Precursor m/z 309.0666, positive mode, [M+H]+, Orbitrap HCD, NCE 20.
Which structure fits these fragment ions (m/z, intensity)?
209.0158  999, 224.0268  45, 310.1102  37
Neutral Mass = 308.0589
Candidate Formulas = C17H9FN2O3 (-1.3 ppm), C12H10ClFN6O (+1.5 ppm), C10H9FN8OS (-3.5 ppm), C12H12F4N2OS (-4.3 ppm); 42 CHNOPSFCl formulas within 5 ppm
Formula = C12H10ClFN6O
Smiles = Nc1nnnn1NCc1ccc(-c2ccc(F)c(Cl)c2)o1
